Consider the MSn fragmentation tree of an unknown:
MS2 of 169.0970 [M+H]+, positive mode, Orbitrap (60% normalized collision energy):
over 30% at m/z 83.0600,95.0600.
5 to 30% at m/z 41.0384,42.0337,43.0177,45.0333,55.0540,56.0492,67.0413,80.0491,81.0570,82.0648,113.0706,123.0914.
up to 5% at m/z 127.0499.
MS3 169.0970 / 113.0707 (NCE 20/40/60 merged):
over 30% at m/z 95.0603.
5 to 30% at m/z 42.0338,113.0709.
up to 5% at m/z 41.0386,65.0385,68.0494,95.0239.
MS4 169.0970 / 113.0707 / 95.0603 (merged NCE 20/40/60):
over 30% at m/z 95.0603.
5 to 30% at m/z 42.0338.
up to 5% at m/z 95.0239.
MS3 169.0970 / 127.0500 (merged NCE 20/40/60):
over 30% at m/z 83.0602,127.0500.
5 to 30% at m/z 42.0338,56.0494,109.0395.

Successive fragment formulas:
C8H13N2O2+, minus C3H4O gives C5H9N2O+, minus H2O gives C5H7N2+
C8H13N2O2+, minus C3H6 gives C5H7N2O2+
FORMULA: C8H12N2O2
SMILES: CCC(C(=O)O)n1ccc(C)n1
